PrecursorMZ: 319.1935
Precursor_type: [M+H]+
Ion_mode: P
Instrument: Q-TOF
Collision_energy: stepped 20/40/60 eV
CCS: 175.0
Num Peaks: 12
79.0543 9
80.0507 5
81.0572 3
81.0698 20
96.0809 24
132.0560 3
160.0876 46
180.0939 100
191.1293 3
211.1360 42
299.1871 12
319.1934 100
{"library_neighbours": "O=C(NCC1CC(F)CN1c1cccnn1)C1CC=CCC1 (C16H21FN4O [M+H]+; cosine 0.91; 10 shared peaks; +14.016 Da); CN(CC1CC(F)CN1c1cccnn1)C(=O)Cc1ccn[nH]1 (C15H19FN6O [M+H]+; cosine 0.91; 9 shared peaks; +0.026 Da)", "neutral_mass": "318.1856", "formula": "C17H23FN4O", "precursor_ion": "C17H24FN4O+", "fragments": "299.1871 C17H23N4O+; 211.1360 C10H16FN4+; 180.0939 C9H11FN3+; 96.0809 C6H10N+; 81.0698 C6H9+", "neutral_losses": "FH (hydrogen fluoride) to 299.1871", "smiles": "C1C(F)CN(c2cccnn2)C1CN(C)C(=O)C1CC=CCC1", "name": "N-{[(2S,4S)-4-fluoro-1-(pyridazin-3-yl)pyrrolidin-2-yl]methyl}-N-methylcyclohex-3-ene-1-carboxamide"}
